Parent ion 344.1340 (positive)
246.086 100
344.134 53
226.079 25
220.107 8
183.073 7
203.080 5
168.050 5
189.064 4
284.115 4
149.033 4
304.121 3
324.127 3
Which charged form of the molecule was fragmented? [M+H]+. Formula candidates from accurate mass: C15H21NO8 (0.0 ppm), C10H26N5O2PS2 (+0.5 ppm), C13H23F2NO5S (+0.7 ppm), C14H16F3N5O2 (+3.2 ppm), C14H24F3NOS2 (+4.6 ppm); 59 CHNOPSFCl formulas within 10 ppm. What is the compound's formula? C14H16F3N5O2. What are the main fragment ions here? 246.086 C10H11F3N3O+, 203.080 C9H10F3N2+, 189.064 C8H8F3N2+. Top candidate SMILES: Cc1cc(NC(=O)NCC2CCc3nc(C(F)(F)F)cn3C2)no1. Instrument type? Bruker timsTOF Pro 2. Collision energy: stepped 20/40/60 eV.
